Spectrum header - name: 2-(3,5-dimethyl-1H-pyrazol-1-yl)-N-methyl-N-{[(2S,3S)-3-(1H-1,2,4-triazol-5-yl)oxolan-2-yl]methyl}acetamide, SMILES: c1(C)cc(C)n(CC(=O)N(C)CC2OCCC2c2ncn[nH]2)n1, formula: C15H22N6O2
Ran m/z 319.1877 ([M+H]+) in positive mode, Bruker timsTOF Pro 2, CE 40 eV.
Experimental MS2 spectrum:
82.0659;0.037
108.0559;0.046
109.0762;1.000
110.0728;0.250
122.0716;0.182
124.0874;0.117
134.0717;0.056
137.0716;0.126
150.0663;0.034
152.0822;0.848
168.1134;0.057
183.1245;0.062
Ion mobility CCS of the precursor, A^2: 172.0
